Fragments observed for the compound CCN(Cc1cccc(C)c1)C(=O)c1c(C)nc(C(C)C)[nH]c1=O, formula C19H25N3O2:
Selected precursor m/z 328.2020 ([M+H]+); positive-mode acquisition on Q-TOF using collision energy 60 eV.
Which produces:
> 30 %: [105.0705 [C8H9+]]
5–30 %: [77.0398 [C6H5+], 79.0557 [C6H7+], 103.0554 [C8H7+]]
CCS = 177.2
